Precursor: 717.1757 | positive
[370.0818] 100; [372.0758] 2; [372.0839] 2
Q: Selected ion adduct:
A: [2M+Na]+
Q: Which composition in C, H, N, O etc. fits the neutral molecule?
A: C18H18ClNO4
Q: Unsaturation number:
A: 10
Q: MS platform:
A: Bruker timsTOF Pro 2
Q: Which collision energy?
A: 20 eV
Q: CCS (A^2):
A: 268.2
